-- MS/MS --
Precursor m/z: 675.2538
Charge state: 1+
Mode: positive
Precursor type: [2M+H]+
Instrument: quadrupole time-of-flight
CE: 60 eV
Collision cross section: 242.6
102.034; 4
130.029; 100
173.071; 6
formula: C19H16FN3O2
precursor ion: C38H33F2N6O4+
smiles: C1CNC(=O)C(c2ccc(F)cc2C)N1C(=O)c1cccc(C#N)c1
